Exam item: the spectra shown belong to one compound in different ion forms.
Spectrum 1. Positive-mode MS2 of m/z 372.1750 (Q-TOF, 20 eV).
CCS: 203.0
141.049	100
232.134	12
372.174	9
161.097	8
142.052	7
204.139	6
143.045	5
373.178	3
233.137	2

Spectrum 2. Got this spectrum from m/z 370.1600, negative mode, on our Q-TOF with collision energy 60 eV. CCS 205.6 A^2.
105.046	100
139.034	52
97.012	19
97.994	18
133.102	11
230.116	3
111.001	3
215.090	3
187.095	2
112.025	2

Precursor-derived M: 371.1677 from 372.1750 as [M+H]+, 371.1673 from 370.1600 as [M-H]-.
{"formula": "C20H25N3O2S", "fragments": "from the [M-H]- precursor, 139.034 C6H7N2S-, 133.102 C10H13-, 111.001 C4H3N2S-, 97.994 C3H2N2S-", "smiles": "CC(NC(=O)c1ccc(C(C)(C)C)cc1)C(=O)Nc1nc(C2CC2)cs1", "name": "2-[(4-tert-butylphenyl)formamido]-N-(4-cyclopropyl-1,3-thiazol-2-yl)propanamide"}
